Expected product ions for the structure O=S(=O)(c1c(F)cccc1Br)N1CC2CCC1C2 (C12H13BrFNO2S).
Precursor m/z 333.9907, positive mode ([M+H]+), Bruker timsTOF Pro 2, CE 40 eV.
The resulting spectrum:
**HIGH** 81.071 172.940 188.935 200.947 236.902
**MID** 79.055 220.908
CCS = 153.3
